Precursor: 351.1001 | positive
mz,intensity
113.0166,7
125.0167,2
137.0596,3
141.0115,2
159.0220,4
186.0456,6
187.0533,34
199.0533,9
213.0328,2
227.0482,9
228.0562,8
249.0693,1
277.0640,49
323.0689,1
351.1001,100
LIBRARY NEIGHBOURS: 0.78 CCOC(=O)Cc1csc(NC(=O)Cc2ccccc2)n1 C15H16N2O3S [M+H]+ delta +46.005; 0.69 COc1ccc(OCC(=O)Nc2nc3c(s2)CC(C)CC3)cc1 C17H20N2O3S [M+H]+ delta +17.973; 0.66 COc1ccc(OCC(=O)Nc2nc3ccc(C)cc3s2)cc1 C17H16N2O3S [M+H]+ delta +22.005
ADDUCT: [M+H]+
CANDIDATE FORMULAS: C13H22ClF3O3S (-0.6 ppm), C14H20FO7P (-0.7 ppm), C14H15ClF4N4 (+2.0 ppm), C18H19ClO5 (+2.1 ppm), C16H18N2O5S (-2.3 ppm); 56 CHNOPSFCl formulas within 5 ppm
FORMULA: C16H18N2O5S
SMILES: CCOC(=O)Cc1csc(NC(=O)COc2ccc(OC)cc2)n1
INSTRUMENT: Orbitrap ID-X
COLLISION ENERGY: NCE 20%
